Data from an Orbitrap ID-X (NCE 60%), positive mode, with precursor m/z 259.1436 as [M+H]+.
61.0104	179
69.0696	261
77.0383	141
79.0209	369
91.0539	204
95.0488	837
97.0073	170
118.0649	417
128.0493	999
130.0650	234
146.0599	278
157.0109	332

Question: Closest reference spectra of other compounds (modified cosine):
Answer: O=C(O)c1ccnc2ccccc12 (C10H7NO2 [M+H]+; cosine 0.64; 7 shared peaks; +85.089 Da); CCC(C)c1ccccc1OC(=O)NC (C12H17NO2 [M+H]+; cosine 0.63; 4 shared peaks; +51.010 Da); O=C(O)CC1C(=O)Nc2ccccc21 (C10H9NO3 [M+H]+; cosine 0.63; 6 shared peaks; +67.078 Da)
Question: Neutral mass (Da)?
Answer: 258.1368
Question: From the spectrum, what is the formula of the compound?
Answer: C15H18N2O2
Question: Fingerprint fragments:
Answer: 77.0383 = phenyl
Question: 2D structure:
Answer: c1ccccc1C1=NOC(C(=O)NCCC(=C)C)C1
